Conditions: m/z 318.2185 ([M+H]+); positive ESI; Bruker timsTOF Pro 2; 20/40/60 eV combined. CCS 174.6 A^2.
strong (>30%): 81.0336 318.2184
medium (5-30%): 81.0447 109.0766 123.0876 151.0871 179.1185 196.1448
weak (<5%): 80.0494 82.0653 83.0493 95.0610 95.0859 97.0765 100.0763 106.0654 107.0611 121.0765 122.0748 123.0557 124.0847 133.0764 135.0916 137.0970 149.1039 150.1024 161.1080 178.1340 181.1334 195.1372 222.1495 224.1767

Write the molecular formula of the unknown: C18H27N3O2. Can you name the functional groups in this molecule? secondary amine, furan, pyrazole. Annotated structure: CCn1cc(C2OCCCC2NC(C)CCc2ccco2)cn1. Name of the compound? (2R,3S)-2-(1-ethyl-1H-pyrazol-4-yl)-N-[4-(furan-2-yl)butan-2-yl]oxan-3-amine.
